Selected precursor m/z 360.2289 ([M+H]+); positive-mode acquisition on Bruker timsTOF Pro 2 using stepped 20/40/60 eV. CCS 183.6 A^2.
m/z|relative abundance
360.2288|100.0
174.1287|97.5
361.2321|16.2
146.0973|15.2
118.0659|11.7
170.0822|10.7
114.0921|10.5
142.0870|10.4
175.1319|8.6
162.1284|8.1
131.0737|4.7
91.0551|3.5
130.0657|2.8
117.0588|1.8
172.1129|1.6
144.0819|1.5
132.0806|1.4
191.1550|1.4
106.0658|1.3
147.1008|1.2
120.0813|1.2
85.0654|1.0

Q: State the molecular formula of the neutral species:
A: C20H29N3O3
Q: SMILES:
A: O=C(CN1CCCCC(O)C1=O)NCc1ccccc1N1CCCCC1
